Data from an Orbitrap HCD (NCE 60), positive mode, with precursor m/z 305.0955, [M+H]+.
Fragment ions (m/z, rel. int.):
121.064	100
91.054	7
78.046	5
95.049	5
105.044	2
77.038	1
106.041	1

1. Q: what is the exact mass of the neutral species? 304.0882
2. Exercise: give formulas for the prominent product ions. 121.064 C8H9O+, 95.049 C6H7O+, 91.054 C7H7+, 78.046 C6H6+
3. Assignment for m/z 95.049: C6H7O+
4. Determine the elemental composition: C15H16N2O3S
5. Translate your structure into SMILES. COc1ccc(CSCC(=O)NN=Cc2ccco2)cc1
